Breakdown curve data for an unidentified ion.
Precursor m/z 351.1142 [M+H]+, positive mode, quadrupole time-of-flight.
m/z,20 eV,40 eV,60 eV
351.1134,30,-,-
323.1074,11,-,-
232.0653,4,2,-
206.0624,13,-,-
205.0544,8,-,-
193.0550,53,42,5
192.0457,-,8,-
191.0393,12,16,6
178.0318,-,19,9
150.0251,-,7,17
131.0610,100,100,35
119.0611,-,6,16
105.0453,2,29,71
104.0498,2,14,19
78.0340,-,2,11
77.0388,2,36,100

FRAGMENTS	206.0624 C9H10N4S+; 193.0550 C8H9N4S+; 191.0393 C8H7N4S+; 178.0318 C7H6N4S+; 78.0340 C5H4N+; 77.0388 C6H5+
FORMULA	C16H14N8S
SMILES	Cn1c(SCc2nnnn2-c2ccccc2)nnc1-c1ccncc1
